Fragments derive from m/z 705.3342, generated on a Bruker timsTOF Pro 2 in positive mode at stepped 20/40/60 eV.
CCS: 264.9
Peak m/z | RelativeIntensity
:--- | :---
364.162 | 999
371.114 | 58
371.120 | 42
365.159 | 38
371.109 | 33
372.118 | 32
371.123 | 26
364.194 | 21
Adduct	[2M+Na]+
Formula	C19H23N3O3
